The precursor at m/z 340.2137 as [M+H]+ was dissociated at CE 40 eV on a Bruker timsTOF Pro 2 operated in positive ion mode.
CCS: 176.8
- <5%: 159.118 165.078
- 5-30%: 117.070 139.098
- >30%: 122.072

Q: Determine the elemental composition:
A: C19H25N5O
Q: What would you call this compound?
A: 1-[(1-methyl-1,2,3,4-tetrahydronaphthalen-1-yl)methyl]-3-{5H,6H,7H,8H-[1,2,4]triazolo[1,5-a]pyridin-8-yl}urea
Q: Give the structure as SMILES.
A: C1(C)(CNC(=O)NC2CCCn3ncnc32)CCCc2ccccc21
